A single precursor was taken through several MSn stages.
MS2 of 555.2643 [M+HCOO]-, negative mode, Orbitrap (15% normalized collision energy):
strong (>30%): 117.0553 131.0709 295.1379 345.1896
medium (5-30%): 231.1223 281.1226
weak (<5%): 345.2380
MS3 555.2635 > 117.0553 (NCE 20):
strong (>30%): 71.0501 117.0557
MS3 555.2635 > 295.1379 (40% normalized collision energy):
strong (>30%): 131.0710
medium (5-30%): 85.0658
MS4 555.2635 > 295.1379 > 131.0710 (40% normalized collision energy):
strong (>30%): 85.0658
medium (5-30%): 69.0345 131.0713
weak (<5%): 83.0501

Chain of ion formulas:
C24H43O14- -(C19H34O11)-> C5H9O3-
C24H43O14- -(C12H20O6)-> C12H23O8- -(C6H12O5)-> C6H11O3-
FORMULA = C23H42O12
CLASS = Organic acids and derivatives > Peptidomimetics > Depsipeptides
SMILES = CCC(C)C(O)C(=O)OC(C(=O)OC(C(=O)OCC(O)C(O)C(O)C(O)CO)C(C)CC)C(C)C
